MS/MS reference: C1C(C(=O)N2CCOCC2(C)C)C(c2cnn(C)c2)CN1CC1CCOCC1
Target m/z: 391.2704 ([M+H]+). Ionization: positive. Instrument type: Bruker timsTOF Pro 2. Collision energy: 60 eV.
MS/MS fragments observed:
67.0543=13 / 69.0700=17 / 79.0544=17 / 80.0496=13 / 81.0697=19 / 94.0654=22 / 95.0608=100 / 97.0652=35 / 99.0808=31 / 109.0763=23 / 121.0765=58 / 133.0762=12 / 135.0921=13 / 136.0875=20 / 149.0711=26 / 178.0974=11
Ion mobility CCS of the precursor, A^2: 203.1
